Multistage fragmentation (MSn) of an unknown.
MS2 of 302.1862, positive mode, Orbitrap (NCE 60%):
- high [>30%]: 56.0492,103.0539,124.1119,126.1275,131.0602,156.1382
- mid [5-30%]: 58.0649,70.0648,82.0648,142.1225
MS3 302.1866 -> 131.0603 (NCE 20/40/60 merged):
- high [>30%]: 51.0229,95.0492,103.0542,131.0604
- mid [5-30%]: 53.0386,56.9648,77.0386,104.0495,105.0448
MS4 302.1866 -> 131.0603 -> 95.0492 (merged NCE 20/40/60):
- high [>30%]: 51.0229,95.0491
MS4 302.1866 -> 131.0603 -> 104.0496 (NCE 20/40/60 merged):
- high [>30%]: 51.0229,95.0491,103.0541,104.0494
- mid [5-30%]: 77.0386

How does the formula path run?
C17H24N3O2+ -(C9H17NO2)-> C8H7N2+ -(CHN)-> C7H6N+
adduct: [M+H]+
formula: C17H23N3O2
smiles: CCC1(CO)CCN(C(=O)Cn2cc3ccccc3n2)CC1
